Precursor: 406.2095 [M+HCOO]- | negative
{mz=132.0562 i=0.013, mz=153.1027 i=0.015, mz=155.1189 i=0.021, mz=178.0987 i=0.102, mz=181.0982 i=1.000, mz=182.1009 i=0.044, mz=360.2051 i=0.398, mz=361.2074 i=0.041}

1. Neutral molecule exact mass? 361.2114
2. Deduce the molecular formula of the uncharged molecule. C18H27N5O3
3. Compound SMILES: NC(=O)C1CCCCCC1NC(=O)Nc1ccc(N2CCOCC2)nc1
4. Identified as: 2-({[6-(morpholin-4-yl)pyridin-3-yl]carbamoyl}amino)cycloheptane-1-carboxamide
5. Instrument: Bruker timsTOF Pro 2
6. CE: stepped 20/40/60 eV
7. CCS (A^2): 208.2
